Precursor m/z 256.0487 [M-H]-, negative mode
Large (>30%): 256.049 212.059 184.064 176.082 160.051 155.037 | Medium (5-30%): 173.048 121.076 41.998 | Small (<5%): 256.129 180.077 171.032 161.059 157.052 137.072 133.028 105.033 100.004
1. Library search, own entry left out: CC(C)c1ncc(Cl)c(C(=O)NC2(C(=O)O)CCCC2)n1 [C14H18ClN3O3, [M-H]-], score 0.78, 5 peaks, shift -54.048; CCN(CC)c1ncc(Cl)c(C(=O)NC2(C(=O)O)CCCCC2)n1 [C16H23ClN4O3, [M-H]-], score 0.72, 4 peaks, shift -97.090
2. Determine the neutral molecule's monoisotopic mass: 257.0567
3. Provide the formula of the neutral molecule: C10H12ClN3O3
4. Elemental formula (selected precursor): C10H11ClN3O3-
5. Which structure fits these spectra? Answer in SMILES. CC(C)c1ncc(Cl)c(C(=O)NCC(=O)O)n1
6. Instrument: Orbitrap ID-X
7. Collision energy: merged NCE 15/20/60
